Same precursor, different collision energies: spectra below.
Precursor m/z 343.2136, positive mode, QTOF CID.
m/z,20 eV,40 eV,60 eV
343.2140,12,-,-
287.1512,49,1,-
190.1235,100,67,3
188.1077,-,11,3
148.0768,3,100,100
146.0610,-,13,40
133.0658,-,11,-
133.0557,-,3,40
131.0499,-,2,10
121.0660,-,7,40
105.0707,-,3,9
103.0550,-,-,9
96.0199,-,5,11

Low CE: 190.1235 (C12H16NO+) most intense. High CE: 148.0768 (C9H10NO+) most intense.
1. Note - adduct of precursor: [M+H]+
2. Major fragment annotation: 287.1512 C15H19N4O2+; 190.1235 C12H16NO+; 188.1077 C12H14NO+; 148.0768 C9H10NO+; 146.0610 C9H8NO+; 133.0658 C9H9O+; 131.0499 C9H7O+; 121.0660 C8H9O+
3. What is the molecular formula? C19H26N4O2
4. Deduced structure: CCCOc1ccc2c(c1)CCN(C(=O)c1cn(C(C)(C)C)nn1)C2
